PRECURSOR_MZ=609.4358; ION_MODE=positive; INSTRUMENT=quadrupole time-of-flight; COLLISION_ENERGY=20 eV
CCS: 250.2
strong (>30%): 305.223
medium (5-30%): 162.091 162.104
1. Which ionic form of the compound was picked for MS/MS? [2M+H]+
2. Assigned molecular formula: C18H28N2O2
3. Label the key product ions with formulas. 305.223 C18H29N2O2+, 162.091 C10H12NO+
4. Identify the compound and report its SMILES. CC1(C)CC(NCc2ccc(C(=O)NCC)cc2)C(C)(C)O1
